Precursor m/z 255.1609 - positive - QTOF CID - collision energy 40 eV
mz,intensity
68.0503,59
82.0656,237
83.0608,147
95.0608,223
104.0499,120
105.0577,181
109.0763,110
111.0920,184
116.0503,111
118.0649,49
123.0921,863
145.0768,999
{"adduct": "[M+H]+", "formula": "C15H18N4", "precursor_ion": "C15H19N4+", "fragments": "145.0768 C9H9N2+; 123.0921 C7H11N2+; 95.0608 C5H7N2+", "rdbe": "9", "name": "2-(4-{[(3-ethyl-1-methyl-1H-pyrazol-4-yl)methyl]amino}phenyl)acetonitrile", "smiles": "CCc1nn(C)cc1CNc1ccc(CC#N)cc1"}
